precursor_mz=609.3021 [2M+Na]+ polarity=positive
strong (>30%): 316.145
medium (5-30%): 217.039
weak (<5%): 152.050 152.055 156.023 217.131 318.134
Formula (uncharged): C15H23N3OS
Fragment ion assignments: 316.145 C15H23N3NaOS+
Putative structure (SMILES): Cc1csc(C(NC(=O)N(C)CC2CCC2)C2CC2)n1
Instrument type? Bruker timsTOF Pro 2
Collision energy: 60 eV
Collision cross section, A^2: 244.5
